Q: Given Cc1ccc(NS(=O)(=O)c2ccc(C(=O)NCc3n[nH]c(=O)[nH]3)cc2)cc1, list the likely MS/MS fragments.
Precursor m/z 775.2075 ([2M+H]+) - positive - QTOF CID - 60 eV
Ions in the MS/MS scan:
{"mzs": [107.0733, 210.0918, 274.0532, 106.0656],
 "intensities": [100, 60, 28, 10]}
Collision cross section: 257.0
